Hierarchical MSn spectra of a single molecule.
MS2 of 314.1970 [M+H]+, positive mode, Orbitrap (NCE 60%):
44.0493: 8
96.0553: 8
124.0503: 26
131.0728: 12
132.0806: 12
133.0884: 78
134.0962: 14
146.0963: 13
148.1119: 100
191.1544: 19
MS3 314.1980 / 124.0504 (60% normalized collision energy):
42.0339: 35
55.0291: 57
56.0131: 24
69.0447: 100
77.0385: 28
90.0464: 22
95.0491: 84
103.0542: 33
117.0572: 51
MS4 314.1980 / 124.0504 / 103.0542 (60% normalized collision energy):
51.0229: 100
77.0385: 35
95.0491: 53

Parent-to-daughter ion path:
C17H24N5O+, minus C12H18N2 gives C5H6N3O+
Question: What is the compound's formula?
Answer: C17H23N5O
Question: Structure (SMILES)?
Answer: Cc1cccc(N2CCN(C(=O)Nc3cnn(C)c3)CC2)c1C
